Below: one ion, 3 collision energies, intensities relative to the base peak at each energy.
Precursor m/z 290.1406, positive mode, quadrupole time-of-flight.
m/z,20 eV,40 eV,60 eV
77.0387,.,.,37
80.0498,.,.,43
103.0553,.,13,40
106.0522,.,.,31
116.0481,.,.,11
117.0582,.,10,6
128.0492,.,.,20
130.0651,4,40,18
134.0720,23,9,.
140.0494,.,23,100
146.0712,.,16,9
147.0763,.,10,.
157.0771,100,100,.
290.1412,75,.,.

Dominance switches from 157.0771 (C10H9N2+) to 140.0494 (C10H6N+) across the collision energy range.
ADDUCT	[M+H]+
FRAGMENTS	157.0771 C10H9N2+, 146.0712 C8H8N3+, 140.0494 C10H6N+, 134.0720 C7H8N3+, 128.0492 C9H6N+, 77.0387 C6H5+
FORMULA	C17H15N5
SMILES	c1cccc(-c2n[nH]cc2CNc2ccc3[nH]ncc3c2)c1
